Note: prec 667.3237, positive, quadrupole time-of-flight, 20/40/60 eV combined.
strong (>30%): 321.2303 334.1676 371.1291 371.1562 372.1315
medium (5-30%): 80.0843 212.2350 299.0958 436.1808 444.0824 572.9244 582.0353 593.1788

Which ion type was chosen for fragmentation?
[2M+H]+
Monoisotopic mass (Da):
333.1576
Predicted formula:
C18H23NO5
The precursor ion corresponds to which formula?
C36H47N2O10+
